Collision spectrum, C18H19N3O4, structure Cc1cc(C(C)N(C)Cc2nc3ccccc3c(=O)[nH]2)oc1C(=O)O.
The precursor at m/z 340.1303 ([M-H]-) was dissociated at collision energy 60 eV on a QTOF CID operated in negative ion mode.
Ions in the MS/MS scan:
158.0483 / 100%
188.0839 / 65%
159.0562 / 61%
145.0406 / 59%
116.0373 / 25%
157.0395 / 12%
186.0669 / 10%
144.0334 / 6%
Collision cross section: 180.8
